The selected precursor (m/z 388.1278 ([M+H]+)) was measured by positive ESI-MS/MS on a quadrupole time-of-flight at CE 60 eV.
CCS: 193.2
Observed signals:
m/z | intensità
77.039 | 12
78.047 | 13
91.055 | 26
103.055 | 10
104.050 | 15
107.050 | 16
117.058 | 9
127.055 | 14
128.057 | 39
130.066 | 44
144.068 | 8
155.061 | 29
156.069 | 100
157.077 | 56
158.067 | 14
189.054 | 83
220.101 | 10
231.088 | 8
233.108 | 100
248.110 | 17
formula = C20H16F3N3O2
smiles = O=C(NCc1cccc(OCC(F)(F)F)c1)c1cnnc(-c2ccccc2)c1
